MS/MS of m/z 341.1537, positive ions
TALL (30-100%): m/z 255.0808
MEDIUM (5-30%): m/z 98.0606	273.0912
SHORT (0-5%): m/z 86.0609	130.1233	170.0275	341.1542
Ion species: [M+H]+
Which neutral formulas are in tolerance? C16H24N2O4S (+2.2 ppm), C20H16N6 (+8.2 ppm), C16H21FN2O5 (+8.7 ppm), C15H23F3O5 (-9.8 ppm); 60 CHNOPSFCl formulas within 10 ppm
Neutral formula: C16H24N2O4S
Functional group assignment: amide, sulfonamide, benzene ring, morpholine
Propose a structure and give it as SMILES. CCC1(C)COCCN1C(=O)CCNS(=O)(=O)c1ccccc1
Record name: N-[3-(3-ethyl-3-methylmorpholin-4-yl)-3-oxopropyl]benzenesulfonamide
Instrument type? Bruker timsTOF Pro 2
Energy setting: 20 eV
CCS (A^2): 177.9
